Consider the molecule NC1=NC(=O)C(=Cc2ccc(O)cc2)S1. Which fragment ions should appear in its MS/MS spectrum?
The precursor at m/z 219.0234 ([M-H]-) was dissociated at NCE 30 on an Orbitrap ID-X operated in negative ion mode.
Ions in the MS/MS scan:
mz=57.9752 int=0.03
mz=117.0342 int=0.03
mz=149.0061 int=1.00
mz=151.0218 int=0.28
mz=176.0170 int=0.05
mz=177.0010 int=0.02
mz=219.0226 int=0.09
